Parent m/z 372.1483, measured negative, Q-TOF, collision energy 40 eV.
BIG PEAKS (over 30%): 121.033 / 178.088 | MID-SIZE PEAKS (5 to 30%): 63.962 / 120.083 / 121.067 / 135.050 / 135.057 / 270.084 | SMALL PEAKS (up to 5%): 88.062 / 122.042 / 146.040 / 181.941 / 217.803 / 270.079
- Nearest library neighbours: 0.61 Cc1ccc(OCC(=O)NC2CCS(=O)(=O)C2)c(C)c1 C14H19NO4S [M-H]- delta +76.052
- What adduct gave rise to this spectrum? [M+HCOO]-
- What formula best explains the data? C16H25NO4S
- What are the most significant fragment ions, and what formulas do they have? 270.084 C12H16NO4S-, 178.088 C10H12NO2-, 121.033 C4H9O2S-
- Canonical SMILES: Cc1cccc(C)c1OCC(=O)NCCS(=O)(=O)C(C)(C)C
